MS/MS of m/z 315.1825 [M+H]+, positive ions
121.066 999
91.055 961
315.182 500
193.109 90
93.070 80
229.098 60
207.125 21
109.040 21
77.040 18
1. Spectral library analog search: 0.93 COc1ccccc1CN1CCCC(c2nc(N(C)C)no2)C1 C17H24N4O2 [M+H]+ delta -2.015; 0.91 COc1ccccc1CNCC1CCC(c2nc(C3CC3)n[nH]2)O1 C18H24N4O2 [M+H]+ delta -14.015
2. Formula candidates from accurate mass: C16H27ClN2O2 (-2.8 ppm), C17H22N4O2 (+3.0 ppm), C9H26N6O4S (+5.1 ppm), C12H28FN2O4P (-5.9 ppm), C11H27ClN4O4 (+10.0 ppm); 28 CHNOPSFCl formulas within 10 ppm
3. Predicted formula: C17H22N4O2
4. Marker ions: 91.055 = benzyl/tropylium
5. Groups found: amide, methoxy, tertiary amine, benzene ring, piperazine, pyrazole
6. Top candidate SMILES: COc1ccccc1CN1CCN(C(=O)c2cc(C)n[nH]2)CC1
7. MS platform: Bruker timsTOF Pro 2
8. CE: stepped 20/40/60 eV
9. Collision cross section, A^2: 177.5
